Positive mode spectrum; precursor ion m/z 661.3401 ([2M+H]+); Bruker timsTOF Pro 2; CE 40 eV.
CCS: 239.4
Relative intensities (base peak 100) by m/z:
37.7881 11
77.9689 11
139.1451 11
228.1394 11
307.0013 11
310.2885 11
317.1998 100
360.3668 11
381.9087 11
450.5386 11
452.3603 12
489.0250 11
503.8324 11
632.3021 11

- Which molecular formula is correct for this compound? C15H21F3N4O
- Precursor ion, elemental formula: C30H43F6N8O2+
